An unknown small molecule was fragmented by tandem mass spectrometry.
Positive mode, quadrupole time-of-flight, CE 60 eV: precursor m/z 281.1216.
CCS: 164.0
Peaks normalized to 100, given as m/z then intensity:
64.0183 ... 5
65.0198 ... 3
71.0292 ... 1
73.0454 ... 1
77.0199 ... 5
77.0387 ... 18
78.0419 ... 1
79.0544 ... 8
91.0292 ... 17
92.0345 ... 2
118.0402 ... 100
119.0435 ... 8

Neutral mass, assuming [M+H]+: 281.1216 - 1.0073 = 280.1143 Da.
Candidates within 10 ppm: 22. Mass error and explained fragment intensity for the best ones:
C15H18ClFN2 +0.2 ppm, 89%
C13H14F2N4O +2.7 ppm, 93%
C13H17FN4S -5.3 ppm, 89%
C16H13FN4 +6.8 ppm, 89%
m/z 77.0199 is explained by C13H14F2N4O as C3H3F2+; no subformula of C16H13FN4 matches it.
In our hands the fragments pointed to C13H14F2N4O: +2.7 ppm, RDBE 8.
Assigned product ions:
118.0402 C6H4N3+, loss of C7H11F2NO
79.0544 C6H7+, loss of C7H8F2N4O
77.0387 C6H5+, loss of C7H10F2N4O
77.0199 C3H3F2+, loss of C10H12N4O
Proposed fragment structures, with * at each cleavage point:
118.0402 *c1ncnc2[nH]ccc12
With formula C13H14F2N4O, the structure that explains the spectrum is CC1(C)C(CNC(=O)c2ncnc3[nH]ccc23)C1(F)F.
